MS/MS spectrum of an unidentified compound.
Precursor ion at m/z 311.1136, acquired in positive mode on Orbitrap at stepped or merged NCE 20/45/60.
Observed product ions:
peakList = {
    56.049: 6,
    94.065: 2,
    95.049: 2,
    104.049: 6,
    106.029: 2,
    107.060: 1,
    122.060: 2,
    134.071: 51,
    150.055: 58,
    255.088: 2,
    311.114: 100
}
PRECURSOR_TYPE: [M+H]+
Neutral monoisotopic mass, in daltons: 310.1066
Calculated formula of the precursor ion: C16H15N4O3+
State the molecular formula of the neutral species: C16H14N4O3
Substructure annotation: amide, benzene ring, imidazole
Assigned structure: Cc1cn2nc(C(=O)Nc3ccc4c(c3)OCCO4)ccc2n1
